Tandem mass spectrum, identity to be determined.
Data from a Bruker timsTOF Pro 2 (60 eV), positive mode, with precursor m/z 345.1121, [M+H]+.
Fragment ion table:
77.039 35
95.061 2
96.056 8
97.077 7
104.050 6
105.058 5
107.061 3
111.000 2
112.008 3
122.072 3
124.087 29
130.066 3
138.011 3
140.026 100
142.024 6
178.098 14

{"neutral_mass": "344.1040", "precursor_ion": "C17H18ClN4O2+", "fragments": "140.026 C7H7ClN+, 124.087 C6H10N3+, 77.039 C6H5+", "diagnostic_ions": "77.039 = phenyl", "formula": "C17H17ClN4O2", "rdbe": "11", "groups": "amide, lactam, benzene ring, pyrazole, aryl chloride", "smiles": "c1ccc(N2CC(C(=O)N3CCCc4n[nH]cc43)CC2=O)c(Cl)c1"}
